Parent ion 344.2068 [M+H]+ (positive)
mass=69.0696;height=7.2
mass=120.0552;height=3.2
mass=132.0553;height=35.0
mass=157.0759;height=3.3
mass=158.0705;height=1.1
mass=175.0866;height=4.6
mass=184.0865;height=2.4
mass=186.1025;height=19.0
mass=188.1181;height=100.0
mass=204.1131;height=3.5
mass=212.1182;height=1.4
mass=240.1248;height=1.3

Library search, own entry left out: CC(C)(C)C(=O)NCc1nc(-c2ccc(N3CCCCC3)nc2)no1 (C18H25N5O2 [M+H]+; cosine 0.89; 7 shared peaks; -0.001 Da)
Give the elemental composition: C18H25N5O2
What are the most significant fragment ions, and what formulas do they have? 132.0553 C7H6N3+, 120.0552 C6H6N3+, 69.0696 C5H9+
Index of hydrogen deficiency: 9
Connectivity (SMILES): CCCCN(C)C(=O)c1nc(-c2ccnc(N3CCCCC3)c2)no1
Compound: N-BUTYL-N-METHYL-3-[2-(PIPERIDIN-1-YL)PYRIDIN-4-YL]-1,2,4-OXADIAZOLE-5-CARBOXAMIDE
Which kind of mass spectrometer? Orbitrap ID-X
CE: NCE 60%
